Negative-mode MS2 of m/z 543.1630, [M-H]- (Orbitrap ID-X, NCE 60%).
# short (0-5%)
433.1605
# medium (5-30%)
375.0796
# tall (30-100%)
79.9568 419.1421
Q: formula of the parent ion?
C27H31N2O6S2-
Peak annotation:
433.1605 C25H25N2O3S-; 79.9568 O3S-
Looking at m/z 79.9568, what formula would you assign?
O3S-
Product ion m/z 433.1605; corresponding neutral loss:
C2H6O3S
List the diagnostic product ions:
79.9568 = SO3 radical anion
Chemical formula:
C27H33N2O6S2+
Hydrogen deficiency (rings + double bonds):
13
Class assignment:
Diphenylmethanes
Structural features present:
aniline nitrogen, sulfonic acid, benzene ring
Compound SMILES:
CCN(CC)c1ccc(C(=C2C=CC(=[N+](CC)CC)C=C2)c2cc(S(=O)(=O)O)ccc2S(=O)(=O)O)cc1
Compound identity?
4-{[4-(Diethylamino)phenyl](2,5-disulfophenyl)methylidene}-N,N-diethylcyclohexa-2,5-dien-1-iminium
